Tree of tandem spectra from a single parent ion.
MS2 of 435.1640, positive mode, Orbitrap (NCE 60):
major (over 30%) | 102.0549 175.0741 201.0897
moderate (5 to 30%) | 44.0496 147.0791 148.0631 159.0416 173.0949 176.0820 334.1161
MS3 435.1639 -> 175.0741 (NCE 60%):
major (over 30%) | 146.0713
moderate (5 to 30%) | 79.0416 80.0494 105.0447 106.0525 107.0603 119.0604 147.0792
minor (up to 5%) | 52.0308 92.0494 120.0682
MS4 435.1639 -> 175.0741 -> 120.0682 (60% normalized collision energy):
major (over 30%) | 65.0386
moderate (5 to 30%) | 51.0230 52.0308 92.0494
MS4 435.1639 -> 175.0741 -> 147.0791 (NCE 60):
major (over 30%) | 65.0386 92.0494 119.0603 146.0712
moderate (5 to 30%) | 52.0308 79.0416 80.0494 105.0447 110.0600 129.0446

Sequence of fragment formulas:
C21H22F3N4O3+ -(C12H13F3NO2)-> C9H9N3O+ -(C2HNO)-> C7H8N2+
C21H22F3N4O3+ -(C12H13F3NO2)-> C9H9N3O+ -(CO)-> C8H9N3+
The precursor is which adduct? [M+H]+. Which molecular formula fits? C21H21F3N4O3. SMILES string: c1ccc(CNc2ccc3nc(C)c(=O)n(CCNC(=O)CO)c3c2)cc1C(F)(F)F.
